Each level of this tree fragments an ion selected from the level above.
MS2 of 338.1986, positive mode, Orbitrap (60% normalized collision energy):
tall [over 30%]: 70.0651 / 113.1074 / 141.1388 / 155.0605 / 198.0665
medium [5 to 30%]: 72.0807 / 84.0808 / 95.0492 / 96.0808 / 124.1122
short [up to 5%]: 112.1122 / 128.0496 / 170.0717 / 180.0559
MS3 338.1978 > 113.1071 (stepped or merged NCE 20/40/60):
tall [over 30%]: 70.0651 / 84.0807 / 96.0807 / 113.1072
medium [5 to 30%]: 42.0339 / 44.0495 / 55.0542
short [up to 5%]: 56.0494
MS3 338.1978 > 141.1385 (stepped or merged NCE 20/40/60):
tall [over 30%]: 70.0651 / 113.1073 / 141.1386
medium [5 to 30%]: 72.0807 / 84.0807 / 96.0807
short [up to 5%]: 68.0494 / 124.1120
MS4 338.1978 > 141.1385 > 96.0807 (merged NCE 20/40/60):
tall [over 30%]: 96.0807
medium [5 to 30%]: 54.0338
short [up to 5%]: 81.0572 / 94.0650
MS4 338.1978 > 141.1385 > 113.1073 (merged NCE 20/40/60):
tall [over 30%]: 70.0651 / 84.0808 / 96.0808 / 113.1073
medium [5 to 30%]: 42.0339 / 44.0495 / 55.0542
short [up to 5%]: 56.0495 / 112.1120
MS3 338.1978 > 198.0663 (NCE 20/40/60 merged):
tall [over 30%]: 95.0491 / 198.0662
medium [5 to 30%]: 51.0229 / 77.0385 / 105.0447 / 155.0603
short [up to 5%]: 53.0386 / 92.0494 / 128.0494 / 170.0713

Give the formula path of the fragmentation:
C19H24N5O+ -(C13H11N3O)-> C6H13N2+
C19H24N5O+ -(C11H7N3O)-> C8H17N2+ -(C2H7N)-> C6H10N+
C19H24N5O+ -(C11H7N3O)-> C8H17N2+ -(C2H4)-> C6H13N2+
C19H24N5O+ -(C8H16N2)-> C11H8N3O+
Question: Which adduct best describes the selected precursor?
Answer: [M+H]+
Question: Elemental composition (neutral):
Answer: C19H23N5O
Question: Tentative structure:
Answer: O=C(Nc1ccc(-c2ccccc2)nn1)N1CCC(N2CCCC2)C1
